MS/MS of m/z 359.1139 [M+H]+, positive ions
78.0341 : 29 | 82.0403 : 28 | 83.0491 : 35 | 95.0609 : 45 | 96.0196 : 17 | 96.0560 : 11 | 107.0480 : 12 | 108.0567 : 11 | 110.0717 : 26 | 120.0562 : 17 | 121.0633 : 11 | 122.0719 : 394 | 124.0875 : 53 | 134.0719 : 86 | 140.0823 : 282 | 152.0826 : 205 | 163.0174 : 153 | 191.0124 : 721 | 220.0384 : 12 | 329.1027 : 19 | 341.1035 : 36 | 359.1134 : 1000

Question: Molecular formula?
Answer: C15H14F4N4O2
Question: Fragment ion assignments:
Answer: 341.1035 C15H13F4N4O+; 140.0823 C6H10N3O+; 83.0491 C5H7O+
Question: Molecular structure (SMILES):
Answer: O=C(NCC1CCOC1c1ncn[nH]1)c1cc(C(F)(F)F)ccc1F
Question: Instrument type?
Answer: Bruker timsTOF Pro 2
Question: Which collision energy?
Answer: stepped 20/40/60 eV
Question: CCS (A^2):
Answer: 179.0
